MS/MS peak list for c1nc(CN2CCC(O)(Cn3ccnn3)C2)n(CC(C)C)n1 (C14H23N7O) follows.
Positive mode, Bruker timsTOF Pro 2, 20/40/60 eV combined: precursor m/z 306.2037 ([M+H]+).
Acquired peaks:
306.2039 20
181.1088 100
153.1028 6
112.0761 10
98.0606 5
96.0813 29
82.0656 7
CCS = 171.0
